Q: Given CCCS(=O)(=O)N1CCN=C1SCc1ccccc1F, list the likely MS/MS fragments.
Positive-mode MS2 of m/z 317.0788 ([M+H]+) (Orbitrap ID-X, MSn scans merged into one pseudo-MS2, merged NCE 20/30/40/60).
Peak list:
57.014 = 24.3
59.029 = 6.8
63.023 = 9.4
83.029 = 44.1
89.038 = 3.9 "C7H5+"
109.045 = 100.0 "C7H6F+"
317.079 = 17.5 "C13H18FN2O2S2+"
